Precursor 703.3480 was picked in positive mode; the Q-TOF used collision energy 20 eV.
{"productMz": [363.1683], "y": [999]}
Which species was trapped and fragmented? [2M+Na]+. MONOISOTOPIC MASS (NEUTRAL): 340.1787. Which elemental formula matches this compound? C20H24N2O3.
